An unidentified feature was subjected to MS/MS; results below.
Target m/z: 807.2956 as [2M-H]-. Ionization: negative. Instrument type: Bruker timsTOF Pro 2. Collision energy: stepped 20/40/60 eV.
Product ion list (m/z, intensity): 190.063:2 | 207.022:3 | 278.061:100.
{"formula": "C19H24N4O4S", "smiles": "COc1ccc(-c2nnc(SC(C)C(=O)NC(=O)NC3CCCCC3)o2)cc1"}
